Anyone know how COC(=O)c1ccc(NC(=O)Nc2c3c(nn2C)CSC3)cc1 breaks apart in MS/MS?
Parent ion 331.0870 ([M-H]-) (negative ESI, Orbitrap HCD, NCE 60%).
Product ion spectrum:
abundant | 91.042, 135.032, 150.055
less abundant | 154.044
